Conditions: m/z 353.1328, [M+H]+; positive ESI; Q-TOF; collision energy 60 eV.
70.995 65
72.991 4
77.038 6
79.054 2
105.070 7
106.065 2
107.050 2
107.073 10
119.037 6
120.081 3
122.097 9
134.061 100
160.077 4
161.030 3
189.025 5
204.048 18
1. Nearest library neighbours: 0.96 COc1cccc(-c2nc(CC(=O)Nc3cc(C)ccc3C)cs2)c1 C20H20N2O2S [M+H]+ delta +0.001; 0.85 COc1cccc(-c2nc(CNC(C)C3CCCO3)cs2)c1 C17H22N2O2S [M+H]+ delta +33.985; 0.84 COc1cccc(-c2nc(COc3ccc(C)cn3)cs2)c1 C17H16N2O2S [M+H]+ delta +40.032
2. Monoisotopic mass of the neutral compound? 352.1245
3. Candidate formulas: C20H20N2O2S (+2.8 ppm), C8H20F3N6O4P (+5.5 ppm), C13H17FN8OS (+7.1 ppm); 88 CHNOPSFCl formulas within 10 ppm
4. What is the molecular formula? C20H20N2O2S
5. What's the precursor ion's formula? C20H21N2O2S+
6. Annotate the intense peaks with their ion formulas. 204.048 C11H10NOS+, 134.061 C8H8NO+, 107.073 C7H9N+
7. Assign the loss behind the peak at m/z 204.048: C9H11NO
8. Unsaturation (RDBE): 12
9. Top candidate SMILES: COc1cccc(-c2nc(CC(=O)Nc3ccc(C)cc3C)cs2)c1
